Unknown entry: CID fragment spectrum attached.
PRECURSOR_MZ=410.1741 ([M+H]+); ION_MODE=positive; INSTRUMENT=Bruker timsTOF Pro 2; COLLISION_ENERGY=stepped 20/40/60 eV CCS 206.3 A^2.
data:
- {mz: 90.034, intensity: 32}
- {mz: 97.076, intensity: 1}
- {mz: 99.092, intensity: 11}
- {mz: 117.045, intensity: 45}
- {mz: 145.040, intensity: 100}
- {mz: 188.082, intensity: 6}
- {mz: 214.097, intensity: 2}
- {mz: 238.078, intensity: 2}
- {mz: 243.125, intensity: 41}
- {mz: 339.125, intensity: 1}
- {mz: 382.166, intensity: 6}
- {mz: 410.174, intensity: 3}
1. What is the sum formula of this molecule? C20H20FN7O2
2. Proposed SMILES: O=C(CN1CCN(C(=O)c2cccc(-n3cnnn3)c2)CC1)Nc1cccc(F)c1
